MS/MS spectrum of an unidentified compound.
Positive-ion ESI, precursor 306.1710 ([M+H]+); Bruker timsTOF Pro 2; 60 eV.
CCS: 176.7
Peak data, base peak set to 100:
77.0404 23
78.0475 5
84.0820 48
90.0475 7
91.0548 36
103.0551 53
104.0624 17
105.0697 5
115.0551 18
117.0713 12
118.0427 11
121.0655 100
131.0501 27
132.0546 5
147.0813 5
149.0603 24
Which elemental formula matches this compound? C17H23NO4
Structure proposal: COC(=O)c1ccc(CCC(=O)N2CCC(OC)CC2)cc1
